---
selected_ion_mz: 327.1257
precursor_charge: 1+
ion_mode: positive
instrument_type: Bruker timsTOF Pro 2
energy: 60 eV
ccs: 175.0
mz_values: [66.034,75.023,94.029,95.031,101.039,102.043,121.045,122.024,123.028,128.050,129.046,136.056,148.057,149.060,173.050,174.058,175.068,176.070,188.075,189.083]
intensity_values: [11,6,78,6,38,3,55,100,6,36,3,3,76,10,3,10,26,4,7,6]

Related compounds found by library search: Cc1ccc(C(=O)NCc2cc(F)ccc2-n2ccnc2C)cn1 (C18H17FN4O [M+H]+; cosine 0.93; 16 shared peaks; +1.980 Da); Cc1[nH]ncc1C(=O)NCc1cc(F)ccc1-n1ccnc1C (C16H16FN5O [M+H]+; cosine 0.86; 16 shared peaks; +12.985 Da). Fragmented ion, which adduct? [M+H]+. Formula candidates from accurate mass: C18H19N2O2P (0.0 ppm), C17H15FN4O2 (+1.6 ppm), C10H23N4O4PS (+2.0 ppm); 56 CHNOPSFCl formulas within 10 ppm. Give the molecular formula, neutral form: C17H15FN4O2. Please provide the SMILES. Oc1ccc(C(=O)NCc2cc(F)ccc2-n2ccnc2C)cn1.
